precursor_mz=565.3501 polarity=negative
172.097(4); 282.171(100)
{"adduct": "[2M-H]-", "formula": "C15H25NO4", "fragments": "282.171 C15H24NO4-, 172.097 C8H14NO3-", "smiles": "O=C(O)CCN(C(=O)CC1CCCC1)C1CCOCC1", "instrument": "Bruker timsTOF Pro 2", "collision_energy": "20 eV", "ccs": "246.8"}
